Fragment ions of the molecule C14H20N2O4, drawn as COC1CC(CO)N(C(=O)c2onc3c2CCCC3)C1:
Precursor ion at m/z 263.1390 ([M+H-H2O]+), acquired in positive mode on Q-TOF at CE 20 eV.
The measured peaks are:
84.0797 39 C5H10N+
97.0664 22 C6H9O+
112.0764 78 C6H10NO+
115.0963 40
128.0724 22 C6H10NO2+
129.0208 67
140.0703 72 C7H10NO2+
150.0547 249 C8H8NO2+
205.0974 21 C11H13N2O2+
231.1129 353 C13H15N2O2+
263.1390 999 C14H19N2O3+
